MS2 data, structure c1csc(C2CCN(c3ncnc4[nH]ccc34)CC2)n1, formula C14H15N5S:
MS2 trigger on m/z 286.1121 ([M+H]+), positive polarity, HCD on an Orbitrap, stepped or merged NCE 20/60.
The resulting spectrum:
98.0058=6.6; 124.0215=10.5; 126.0372=9.3; 137.0294=10.6; 147.0666=12.9; 152.0529=25.1; 199.0980=8.0; 286.1121=100.0
